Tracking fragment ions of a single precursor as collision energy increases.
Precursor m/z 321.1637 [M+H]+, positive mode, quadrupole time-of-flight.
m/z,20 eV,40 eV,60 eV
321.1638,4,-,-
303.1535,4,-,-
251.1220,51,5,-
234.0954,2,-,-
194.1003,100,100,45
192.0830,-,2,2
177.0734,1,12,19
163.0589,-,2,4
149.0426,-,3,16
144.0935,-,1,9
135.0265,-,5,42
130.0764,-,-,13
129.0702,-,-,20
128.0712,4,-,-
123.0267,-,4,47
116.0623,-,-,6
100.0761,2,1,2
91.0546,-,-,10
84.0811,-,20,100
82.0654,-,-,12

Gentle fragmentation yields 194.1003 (C11H16NS+) as the main ion, while stronger fragmentation makes 84.0811 (C5H10N+) the main ion.
Q: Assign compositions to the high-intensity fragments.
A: 251.1220 C13H19N2OS+, 194.1003 C11H16NS+, 177.0734 C11H13S+, 149.0426 C9H9S+, 135.0265 C8H7S+, 123.0267 C7H7S+, 84.0811 C5H10N+, 82.0654 C5H8N+
Q: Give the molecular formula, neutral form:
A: C17H24N2O2S
Q: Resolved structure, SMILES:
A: CCCC(=O)NCC(=O)N1CCC(CSc2ccccc2)C1
